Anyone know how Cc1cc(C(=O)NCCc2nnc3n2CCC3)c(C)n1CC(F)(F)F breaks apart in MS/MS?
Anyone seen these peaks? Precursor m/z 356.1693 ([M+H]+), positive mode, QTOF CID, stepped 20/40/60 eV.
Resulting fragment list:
204.0636(1.000)
356.1703(0.377)
136.0876(0.202)
179.0931(0.060)
107.0733(0.032)
CCS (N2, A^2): 184.9
